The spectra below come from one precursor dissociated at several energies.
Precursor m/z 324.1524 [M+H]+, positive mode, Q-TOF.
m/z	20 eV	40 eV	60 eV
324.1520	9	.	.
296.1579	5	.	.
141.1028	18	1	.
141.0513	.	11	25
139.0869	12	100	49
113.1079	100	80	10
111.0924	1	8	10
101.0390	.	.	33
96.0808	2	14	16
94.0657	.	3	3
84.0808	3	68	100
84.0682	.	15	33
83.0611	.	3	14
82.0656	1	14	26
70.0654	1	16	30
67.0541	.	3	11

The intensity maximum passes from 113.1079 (C6H13N2+) at low energy to 84.0808 (C5H10N+) at high energy.
Question: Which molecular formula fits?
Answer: C16H19F2N3O2
Question: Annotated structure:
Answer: c1(CCNC(=O)N2CCN(C3CC3)C(=O)C2)cccc(F)c1F
